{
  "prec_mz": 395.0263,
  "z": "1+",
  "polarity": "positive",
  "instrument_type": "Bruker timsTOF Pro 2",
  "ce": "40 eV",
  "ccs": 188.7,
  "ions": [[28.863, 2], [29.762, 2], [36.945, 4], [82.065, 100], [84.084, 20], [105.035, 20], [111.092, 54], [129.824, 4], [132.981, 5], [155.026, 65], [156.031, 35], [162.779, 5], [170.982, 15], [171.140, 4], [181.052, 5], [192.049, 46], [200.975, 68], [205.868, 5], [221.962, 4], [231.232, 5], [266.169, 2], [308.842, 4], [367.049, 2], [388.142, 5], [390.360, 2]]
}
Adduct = [M+Na]+
Formula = C15H17ClN2O3S2
Fragments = 111.092 C6H11N2+, 82.065 C5H8N+
Smiles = Cc1sc2ccc(Cl)cc2c1S(=O)(=O)NC1CCCCNC1=O
